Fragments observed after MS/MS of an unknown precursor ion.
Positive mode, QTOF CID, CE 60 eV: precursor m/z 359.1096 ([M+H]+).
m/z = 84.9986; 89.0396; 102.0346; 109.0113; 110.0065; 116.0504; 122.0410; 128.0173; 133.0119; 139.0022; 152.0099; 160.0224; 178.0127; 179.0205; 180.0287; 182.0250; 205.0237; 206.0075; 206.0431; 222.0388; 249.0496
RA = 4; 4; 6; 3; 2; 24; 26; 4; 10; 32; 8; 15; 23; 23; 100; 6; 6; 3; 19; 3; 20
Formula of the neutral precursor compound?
C16H15FN6OS
In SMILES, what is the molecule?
CC(NC(=O)c1cnc(-c2ccccc2F)s1)c1nnnn1C1CC1
